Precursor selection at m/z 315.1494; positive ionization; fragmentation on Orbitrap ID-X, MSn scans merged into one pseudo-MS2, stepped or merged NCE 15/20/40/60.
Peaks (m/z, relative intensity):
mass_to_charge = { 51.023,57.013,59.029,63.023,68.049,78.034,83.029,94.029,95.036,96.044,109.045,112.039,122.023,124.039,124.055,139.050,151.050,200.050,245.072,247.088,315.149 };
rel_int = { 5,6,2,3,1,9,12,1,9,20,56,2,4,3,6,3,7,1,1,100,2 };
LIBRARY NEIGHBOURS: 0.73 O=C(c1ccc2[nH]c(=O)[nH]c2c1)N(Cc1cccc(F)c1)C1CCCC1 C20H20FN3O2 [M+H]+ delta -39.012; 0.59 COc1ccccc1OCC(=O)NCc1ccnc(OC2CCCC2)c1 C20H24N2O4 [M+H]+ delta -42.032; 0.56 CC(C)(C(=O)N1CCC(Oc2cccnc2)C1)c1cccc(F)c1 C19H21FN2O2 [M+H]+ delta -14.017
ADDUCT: [M+H]+
FORMULA: C18H19FN2O2
FRAGMENTS: 247.088 C13H12FN2O2+, 109.045 C7H6F+, 96.044 C5H6NO+
RDBE: 10
SMILES: O=C(NCc1ccc(F)cc1)c1ccnc(OC2CCCC2)c1
